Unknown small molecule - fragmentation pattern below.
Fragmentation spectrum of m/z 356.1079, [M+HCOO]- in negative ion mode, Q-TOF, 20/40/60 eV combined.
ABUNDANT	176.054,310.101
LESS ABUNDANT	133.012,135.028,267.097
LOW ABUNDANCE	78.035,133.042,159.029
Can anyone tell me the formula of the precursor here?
C18H18N3O3S-
Identify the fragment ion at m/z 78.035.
C5H4N-
Annotated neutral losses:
CH2O2 (formic acid from the adduct) to 310.101
Suggest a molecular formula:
C17H17N3OS
Structural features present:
urea; benzene ring; pyridine; thiophene
Q: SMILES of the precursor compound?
CC(NC(=O)NCc1ccncc1)c1csc2ccccc12
